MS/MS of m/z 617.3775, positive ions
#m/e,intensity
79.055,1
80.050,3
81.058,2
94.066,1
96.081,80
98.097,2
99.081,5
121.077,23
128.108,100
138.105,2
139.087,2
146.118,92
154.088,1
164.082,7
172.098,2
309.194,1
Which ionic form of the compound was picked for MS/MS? [2M+H]+
Neutral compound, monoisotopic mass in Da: 308.1848
Identify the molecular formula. C15H24N4O3
Write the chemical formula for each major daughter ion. 164.082 C8H10N3O+; 146.118 C7H16NO2+; 128.108 C7H14NO+; 121.077 C7H9N2+; 99.081 C6H11O+; 96.081 C6H10N+
Q: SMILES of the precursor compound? COCC1(O)CCN(C(=O)NC2CCc3cn[nH]c3C2)CC1
MS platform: Bruker timsTOF Pro 2
CE: 60 eV
CCS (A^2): 238.8
